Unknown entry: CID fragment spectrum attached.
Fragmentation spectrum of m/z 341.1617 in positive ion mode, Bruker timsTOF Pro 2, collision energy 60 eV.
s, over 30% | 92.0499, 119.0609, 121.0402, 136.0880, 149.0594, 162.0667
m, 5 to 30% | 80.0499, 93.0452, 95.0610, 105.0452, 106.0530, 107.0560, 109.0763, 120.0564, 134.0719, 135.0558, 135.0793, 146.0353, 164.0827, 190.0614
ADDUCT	[M+H]+
FORMULA	C18H20N4O3
SMILES	CCOc1cccc(CNC(=O)Nc2cc(-c3ccco3)nn2C)c1
